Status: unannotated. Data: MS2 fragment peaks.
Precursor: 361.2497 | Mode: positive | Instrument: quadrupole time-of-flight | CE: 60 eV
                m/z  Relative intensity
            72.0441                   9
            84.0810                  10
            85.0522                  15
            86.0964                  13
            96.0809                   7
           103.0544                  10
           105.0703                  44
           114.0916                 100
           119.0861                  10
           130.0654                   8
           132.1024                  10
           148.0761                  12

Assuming [M+H]+, what neutral mass results? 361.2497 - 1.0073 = 360.2424 Da.
Mass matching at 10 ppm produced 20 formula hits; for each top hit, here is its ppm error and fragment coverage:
C21H32N2O3 +3.1 ppm, 97%
C15H33N6O2P +6.0 ppm, 85%
C14H29FN8O2 +7.4 ppm, 85%
Consensus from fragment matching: C21H32N2O3 (+3.1 ppm error, RDBE 7).
Sub-formulas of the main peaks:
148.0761 C9H10NO+, loss of C12H23NO2
119.0861 C9H11+, loss of C12H22N2O3
114.0916 C6H12NO+, loss of C15H21NO2
105.0703 C8H9+, loss of C13H24N2O3
86.0964 C5H12N+, loss of C16H21NO3
85.0522 C4H7NO+, loss of C17H26NO2
84.0810 C5H10N+, loss of C16H23NO3
Portions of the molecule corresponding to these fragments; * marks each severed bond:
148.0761 *C(=O)NCCc1ccc(*)cc1
114.0916 *C(C)C1CN(*)CCO1
105.0703 *CCc1ccc(*)cc1
85.0522 *C1CN(*)CCO1
These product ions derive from C1COC(C(C)O)CN1C(=O)NCCc1ccc(C2CCCCC2)cc1, molecular formula C21H32N2O3.
